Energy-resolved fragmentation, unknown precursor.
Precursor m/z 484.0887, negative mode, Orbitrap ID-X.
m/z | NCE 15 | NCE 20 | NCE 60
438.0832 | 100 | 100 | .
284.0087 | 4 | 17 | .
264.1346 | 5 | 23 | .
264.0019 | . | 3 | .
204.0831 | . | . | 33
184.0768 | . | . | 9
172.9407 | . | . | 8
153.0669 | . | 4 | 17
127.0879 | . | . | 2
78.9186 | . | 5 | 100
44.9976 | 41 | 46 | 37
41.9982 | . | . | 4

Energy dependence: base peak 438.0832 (C19H22BrFN3O3-) at low CE -> 78.9186 (Br-) at high CE.
1. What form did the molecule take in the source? [M+HCOO]-
2. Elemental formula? C19H23BrFN3O3
3. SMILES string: CC1CCNC(=O)C1NC(=O)C1CCCCN1C(=O)c1ccc(Br)c(F)c1
